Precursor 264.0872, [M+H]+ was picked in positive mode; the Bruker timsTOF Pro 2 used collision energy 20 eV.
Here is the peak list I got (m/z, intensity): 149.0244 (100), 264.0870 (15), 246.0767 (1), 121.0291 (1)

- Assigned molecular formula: C13H13NO5
- Main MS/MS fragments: 149.0244 C8H5O3+
- Propose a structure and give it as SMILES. O=C(O)C1CCN(C(=O)c2ccc3c(c2)OCO3)C1
- Compound: 1-(1,3-dioxaindane-5-carbonyl)pyrrolidine-3-carboxylic acid
